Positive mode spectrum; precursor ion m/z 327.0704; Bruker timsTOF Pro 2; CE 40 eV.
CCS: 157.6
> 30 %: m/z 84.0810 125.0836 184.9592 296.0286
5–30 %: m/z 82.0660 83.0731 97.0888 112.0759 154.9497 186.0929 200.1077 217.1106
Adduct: [M+H]+
Formula: C14H19BrN2O2
Smiles: CNCC1CCCN1C(=O)COc1cccc(Br)c1
